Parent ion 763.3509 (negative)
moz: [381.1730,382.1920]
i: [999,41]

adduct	[2M-H]-
formula	C24H22N4O
fragments	381.1730 C24H21N4O-
instrument	Bruker timsTOF Pro 2
collision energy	40 eV
ccs	275.6
